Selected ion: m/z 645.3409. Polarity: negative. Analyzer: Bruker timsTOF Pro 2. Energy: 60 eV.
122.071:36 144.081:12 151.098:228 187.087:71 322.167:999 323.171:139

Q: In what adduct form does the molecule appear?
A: [2M-H]-
Q: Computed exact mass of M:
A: 323.1746
Q: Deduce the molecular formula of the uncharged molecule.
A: C18H21N5O
Q: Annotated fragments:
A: 322.167 C18H20N5O-; 187.087 C11H11N2O-; 151.098 C7H11N4-; 122.071 C6H8N3-
Q: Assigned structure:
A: Cc1ccc2[nH]c(C(=O)N3CCC(c4nnc[nH]4)CC3)cc2c1C
